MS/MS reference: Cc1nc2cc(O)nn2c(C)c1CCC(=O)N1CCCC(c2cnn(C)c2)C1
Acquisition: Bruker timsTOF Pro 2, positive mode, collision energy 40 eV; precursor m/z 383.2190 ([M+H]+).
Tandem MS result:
149.1077,9 = C9H13N2+
166.1345,24 = C9H16N3+
176.0824,100 = C9H10N3O+
218.0928,38 = C11H12N3O2+
220.1080,12 = C11H14N3O2+
383.2182,35 = C20H27N6O2+
Collision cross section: 182.5
